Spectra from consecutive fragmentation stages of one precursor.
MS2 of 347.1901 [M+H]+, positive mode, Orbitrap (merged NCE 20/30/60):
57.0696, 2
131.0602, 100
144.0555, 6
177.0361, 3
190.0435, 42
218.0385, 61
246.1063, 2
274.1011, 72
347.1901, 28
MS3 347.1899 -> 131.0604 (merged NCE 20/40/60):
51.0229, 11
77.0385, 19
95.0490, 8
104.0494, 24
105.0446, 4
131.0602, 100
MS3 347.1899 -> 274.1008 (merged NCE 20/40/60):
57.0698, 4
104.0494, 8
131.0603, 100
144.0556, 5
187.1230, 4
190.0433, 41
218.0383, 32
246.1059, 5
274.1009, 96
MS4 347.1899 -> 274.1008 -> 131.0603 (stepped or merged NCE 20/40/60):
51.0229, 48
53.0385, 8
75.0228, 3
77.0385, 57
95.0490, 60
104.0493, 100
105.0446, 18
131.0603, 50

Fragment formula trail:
C18H27N4OS+ -(C10H20N2OS)-> C8H7N2+
C18H27N4OS+ -(C4H11N)-> C14H16N3OS+ -(C6H9NOS)-> C8H7N2+
MolecularFormula: C18H26N4OS. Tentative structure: CCCCNc1nc(SCC(=O)NC(C)CC)nc2ccccc12.
